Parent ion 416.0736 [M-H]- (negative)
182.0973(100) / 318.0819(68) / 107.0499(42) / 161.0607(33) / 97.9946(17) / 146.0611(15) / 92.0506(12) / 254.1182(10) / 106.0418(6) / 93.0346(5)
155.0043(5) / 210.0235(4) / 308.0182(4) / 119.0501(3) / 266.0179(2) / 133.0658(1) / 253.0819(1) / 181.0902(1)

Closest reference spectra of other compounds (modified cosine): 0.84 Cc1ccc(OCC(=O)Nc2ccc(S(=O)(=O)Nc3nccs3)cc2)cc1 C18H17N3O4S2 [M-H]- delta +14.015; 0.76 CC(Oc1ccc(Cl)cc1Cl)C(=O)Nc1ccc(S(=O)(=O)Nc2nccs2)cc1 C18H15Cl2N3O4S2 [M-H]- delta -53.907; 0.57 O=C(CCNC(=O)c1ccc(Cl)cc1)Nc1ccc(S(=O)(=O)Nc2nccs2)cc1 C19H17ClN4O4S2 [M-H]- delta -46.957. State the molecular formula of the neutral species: C19H19N3O4S2. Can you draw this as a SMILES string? Cc1cccc(OC(C)C(=O)Nc2ccc(S(=O)(=O)Nc3nccs3)cc2)c1. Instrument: Bruker timsTOF Pro 2. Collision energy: 40 eV. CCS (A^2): 203.9.
